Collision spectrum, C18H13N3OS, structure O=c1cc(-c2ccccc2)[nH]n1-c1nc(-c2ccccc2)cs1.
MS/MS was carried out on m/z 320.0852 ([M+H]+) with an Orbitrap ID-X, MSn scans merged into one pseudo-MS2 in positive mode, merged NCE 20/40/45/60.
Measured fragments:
"51.0229","16";
"77.0385","15";
"91.0541","21";
"95.0490","10";
"103.0540","19";
"104.0493","19";
"135.0261","11";
"146.0598","21";
"148.0213","9";
"189.0480","12";
"203.0273","35";
"320.0851","100"
